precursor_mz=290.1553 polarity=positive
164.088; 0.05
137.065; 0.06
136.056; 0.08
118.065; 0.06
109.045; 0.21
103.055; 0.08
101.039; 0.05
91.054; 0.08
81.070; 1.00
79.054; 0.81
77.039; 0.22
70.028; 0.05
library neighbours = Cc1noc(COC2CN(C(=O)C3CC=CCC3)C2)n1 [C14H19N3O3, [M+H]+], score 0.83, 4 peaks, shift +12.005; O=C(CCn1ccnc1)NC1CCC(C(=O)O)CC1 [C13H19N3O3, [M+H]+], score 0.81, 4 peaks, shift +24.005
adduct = [M+H-NH3]+
candidate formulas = C17H23FN2O2 (+0.7 ppm), C10H23FN8S (-1.5 ppm), C12H24ClFN6 (+3.5 ppm), C20H22N2O (+4.4 ppm), C13H19FN8 (+9.5 ppm); 17 CHNOPSFCl formulas within 10 ppm
formula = C17H23FN2O2
diagnostic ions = 109.045 = fluorobenzyl; 91.054 = benzyl/tropylium; 77.039 = phenyl
rdbe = 7
smiles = c1(F)ccccc1C1CN(C(=O)C2CCCC(N)C2)CCO1
instrument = Bruker timsTOF Pro 2
collision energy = 60 eV
ccs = 164.6
